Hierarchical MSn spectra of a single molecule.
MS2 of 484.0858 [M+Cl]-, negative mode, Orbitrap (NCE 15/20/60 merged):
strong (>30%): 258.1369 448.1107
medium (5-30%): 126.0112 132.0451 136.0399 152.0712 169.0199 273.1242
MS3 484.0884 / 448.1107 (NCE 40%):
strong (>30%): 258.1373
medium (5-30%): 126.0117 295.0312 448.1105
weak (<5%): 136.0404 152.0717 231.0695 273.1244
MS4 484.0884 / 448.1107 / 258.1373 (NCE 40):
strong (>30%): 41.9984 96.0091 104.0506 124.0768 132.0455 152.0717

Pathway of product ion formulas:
C21H24Cl2N3O4S-, minus ClH gives C21H23ClN3O4S-
Proposed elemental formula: C21H24ClN3O4S
Translate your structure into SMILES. CCC1CC(C(=O)Nc2ccc(C)c(S(=O)(=O)Nc3ccc(Cl)cc3)c2)CC(=O)N1
